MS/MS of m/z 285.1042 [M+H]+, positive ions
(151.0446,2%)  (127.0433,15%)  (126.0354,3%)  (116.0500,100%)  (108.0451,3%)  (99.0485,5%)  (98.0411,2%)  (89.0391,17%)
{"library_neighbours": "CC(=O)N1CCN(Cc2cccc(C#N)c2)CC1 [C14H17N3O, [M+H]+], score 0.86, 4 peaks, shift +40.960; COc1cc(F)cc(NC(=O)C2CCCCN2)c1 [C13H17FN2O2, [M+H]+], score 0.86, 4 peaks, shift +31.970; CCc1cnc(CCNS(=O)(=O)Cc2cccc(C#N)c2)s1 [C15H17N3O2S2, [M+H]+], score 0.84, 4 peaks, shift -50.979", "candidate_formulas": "C9H13FN8S (+0.5 ppm), C16H13FN2O2 (+2.9 ppm), C15H18ClFO2 (-3.6 ppm), C8H17FN4O4S (+5.2 ppm), C8H18ClFN6S (-6.0 ppm); 31 CHNOPSFCl formulas within 10 ppm", "formula": "C16H13FN2O2", "rdbe": "11", "smiles": "CC(=O)Nc1ccc(OCc2cccc(C#N)c2)c(F)c1", "instrument": "Bruker timsTOF Pro 2", "collision_energy": "40 eV", "ccs": "157.8"}
